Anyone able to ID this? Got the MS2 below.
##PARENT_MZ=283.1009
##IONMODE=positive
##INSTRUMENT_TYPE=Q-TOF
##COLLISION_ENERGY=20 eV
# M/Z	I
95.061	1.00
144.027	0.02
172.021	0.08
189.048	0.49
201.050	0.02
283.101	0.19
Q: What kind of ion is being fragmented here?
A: [M+H]+
Q: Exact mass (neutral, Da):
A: 282.0928
Q: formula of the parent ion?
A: C12H13F2N4O2+
Q: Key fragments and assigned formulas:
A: 189.048 C7H7F2N2O2+, 172.021 C7H4F2NO2+
Q: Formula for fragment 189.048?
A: C7H7F2N2O2+
Q: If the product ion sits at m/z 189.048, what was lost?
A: C5H6N2
Q: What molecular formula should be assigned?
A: C12H12F2N4O2
Q: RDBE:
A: 8
Q: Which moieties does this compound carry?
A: amide, pyridine, pyrazole
Q: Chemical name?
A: 5-(difluoromethoxy)-N-[(4-methyl-1H-pyrazol-5-yl)methyl]pyridine-2-carboxamide
Q: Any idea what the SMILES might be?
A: Cc1cn[nH]c1CNC(=O)c1ccc(OC(F)F)cn1
